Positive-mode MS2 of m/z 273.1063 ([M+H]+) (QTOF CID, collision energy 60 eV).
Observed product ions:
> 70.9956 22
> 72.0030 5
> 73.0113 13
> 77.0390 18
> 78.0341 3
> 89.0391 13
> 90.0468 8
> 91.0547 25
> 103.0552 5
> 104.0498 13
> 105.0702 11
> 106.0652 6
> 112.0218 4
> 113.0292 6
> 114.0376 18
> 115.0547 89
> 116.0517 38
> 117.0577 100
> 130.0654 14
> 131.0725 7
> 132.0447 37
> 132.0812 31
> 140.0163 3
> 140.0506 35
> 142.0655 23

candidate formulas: C10H19F2O4P (+0.4 ppm), C15H16N2OS (+2.5 ppm), C14H21ClOS (-4.2 ppm); 30 CHNOPSFCl formulas within 10 ppm
formula: C15H16N2OS
fragments: 142.0655 C10H8N+, 140.0506 C10H6N+, 132.0812 C9H10N+, 132.0447 C8H6NO+, 117.0577 C8H7N+, 115.0547 C9H7+, 114.0376 C5H8NS+, 91.0547 C7H7+
rdbe: 9
smiles: Cc1nc(C)c(C(=O)N2c3ccccc3CC2C)s1
